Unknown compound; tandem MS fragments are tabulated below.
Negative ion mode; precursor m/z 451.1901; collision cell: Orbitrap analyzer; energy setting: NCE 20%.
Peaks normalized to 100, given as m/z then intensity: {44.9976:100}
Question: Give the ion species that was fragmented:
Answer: [M+HCOO]-
Question: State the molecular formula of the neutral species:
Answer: C22H23FN6O
Question: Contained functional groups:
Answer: benzene ring, piperidine, pyrazole, pyrimidine, aryl fluoride
Question: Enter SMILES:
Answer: Cc1cc(N2CCC(Cn3cnc4cc(F)ccc4c3=O)CC2)n2nc(C)cc2n1
